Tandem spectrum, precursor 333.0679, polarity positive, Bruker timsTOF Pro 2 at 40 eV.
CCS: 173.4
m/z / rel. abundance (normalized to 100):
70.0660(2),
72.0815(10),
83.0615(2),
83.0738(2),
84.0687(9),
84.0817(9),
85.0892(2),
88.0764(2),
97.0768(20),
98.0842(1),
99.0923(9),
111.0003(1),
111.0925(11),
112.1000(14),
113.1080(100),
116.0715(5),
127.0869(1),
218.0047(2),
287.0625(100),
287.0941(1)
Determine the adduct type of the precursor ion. [M+H]+
What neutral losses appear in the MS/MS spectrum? CH2O2 (formic acid (or H2O + CO)) to 287.0625
Composition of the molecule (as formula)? C13H17ClN2O4S
Functional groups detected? carboxylic acid; tertiary amine; sulfonamide; benzene ring; piperazine; aryl chloride
Give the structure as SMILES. O=S(=O)(c1ccc(Cl)cc1)N1CCN(C(C)C(=O)O)CC1
Proposed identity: 2-[4-(4-chlorobenzenesulfonyl)piperazin-1-yl]propanoic acid
